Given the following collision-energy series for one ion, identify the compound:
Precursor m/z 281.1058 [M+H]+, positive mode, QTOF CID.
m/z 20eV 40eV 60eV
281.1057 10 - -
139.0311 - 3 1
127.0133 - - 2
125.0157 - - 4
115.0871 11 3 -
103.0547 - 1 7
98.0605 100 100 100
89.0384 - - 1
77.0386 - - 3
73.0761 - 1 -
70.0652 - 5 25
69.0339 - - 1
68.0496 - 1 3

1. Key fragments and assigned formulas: 115.0871 C5H11N2O+; 98.0605 C5H8NO+; 70.0652 C4H8N+
2. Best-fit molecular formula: C14H17ClN2O2
3. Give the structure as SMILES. CN1CC(NC(=O)CCc2cccc(Cl)c2)CC1=O
